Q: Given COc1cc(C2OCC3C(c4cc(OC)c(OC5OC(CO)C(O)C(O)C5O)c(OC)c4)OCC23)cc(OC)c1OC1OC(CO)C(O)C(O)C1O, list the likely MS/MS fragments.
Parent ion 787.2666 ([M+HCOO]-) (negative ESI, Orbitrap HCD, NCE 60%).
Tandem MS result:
137.0238|5, 151.0031|7, 152.0472|6 = C8H8O3-, 166.0264|61, 167.0340|2,
181.0499|100 = C9H9O4-, 387.1082|17, 402.1321|4
